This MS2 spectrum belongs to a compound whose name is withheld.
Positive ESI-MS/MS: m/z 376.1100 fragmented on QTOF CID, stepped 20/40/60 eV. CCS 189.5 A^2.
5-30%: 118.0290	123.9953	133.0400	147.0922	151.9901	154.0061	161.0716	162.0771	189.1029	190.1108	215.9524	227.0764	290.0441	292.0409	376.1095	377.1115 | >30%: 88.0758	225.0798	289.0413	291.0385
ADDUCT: [M+H]+
NEUTRAL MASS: 375.1020
FRAGMENTS: 289.0413 C11H14ClN2O3S+, 225.0798 C11H14ClN2O+, 189.1029 C11H13N2O+, 161.0716 C9H9N2O+, 154.0061 C7H5ClNO+, 151.9901 C7H3ClNO+, 123.9953 C6H3ClN+, 88.0758 C4H10NO+
FORMULA: C15H22ClN3O4S
RDBE: 6
GROUPS: amide; methoxy; aniline nitrogen; sulfonamide; benzene ring; aryl chloride
SMILES: CCN(CC)C(=O)c1ccc(NS(=O)(=O)N2CC(OC)C2)cc1Cl
NAME: 2-chloro-N,N-diethyl-4-{[(3-methoxyazetidin-1-yl)sulfonyl]amino}benzamide
